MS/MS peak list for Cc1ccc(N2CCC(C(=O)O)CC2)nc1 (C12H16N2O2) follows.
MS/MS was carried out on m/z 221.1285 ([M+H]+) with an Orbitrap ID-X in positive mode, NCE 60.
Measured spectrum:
121.0764 100 C7H9N2+
110.0604 39 C6H8NO+
147.0922 28 C9H11N2+
173.1082 24 C11H13N2+
65.0387 11 C5H5+
55.0543 9 C4H7+
92.0497 9 C6H6N+
109.0764 7 C6H9N2+
133.0765 7 C8H9N2+
108.0685 7 C6H8N2+
67.0543 6 C5H7+
145.0766 6 C9H9N2+
159.0924 6 C10H11N2+
93.0576 5 C6H7N+
175.1239 5 C11H15N2+
94.0654 4 C6H8N+
